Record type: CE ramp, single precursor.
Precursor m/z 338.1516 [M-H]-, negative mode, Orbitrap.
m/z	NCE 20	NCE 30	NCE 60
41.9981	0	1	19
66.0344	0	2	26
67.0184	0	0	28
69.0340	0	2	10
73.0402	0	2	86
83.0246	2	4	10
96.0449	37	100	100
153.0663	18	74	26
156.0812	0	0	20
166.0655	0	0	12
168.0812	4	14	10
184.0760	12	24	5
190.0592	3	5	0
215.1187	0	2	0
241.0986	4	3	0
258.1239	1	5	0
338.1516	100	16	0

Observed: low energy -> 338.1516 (C19H20N3O3-) base peak; high energy -> 96.0449 (C5H6NO-) base peak.
FORMULA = C19H21N3O3
SMILES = c1(CNC(=O)CNC(=O)CCCc2c[nH]c3ccccc23)ccco1
